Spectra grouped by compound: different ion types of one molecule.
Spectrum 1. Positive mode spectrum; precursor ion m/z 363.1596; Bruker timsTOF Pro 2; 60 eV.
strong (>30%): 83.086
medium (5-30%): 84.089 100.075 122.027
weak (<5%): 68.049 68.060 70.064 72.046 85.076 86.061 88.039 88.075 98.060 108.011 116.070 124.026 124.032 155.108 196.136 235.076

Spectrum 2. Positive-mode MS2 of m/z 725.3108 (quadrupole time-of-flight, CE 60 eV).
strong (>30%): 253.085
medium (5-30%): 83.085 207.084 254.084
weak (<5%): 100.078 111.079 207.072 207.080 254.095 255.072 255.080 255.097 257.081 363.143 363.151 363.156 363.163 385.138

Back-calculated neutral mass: 362.1523 from 363.1596 as [M+H]+; 362.1518 from 725.3108 as [2M+H]+.
Formula: C15H26N2O6S
Fragments: from the [2M+H]+ precursor, 254.084 C12H16NO3S+; 253.085 C8H17N2O5S+; 111.079 C7H11O+; 83.085 C6H11+
Smiles: CS(=O)(=O)N(CC(=O)O)CC1CN(C(=O)C2CCCCC2)CCO1
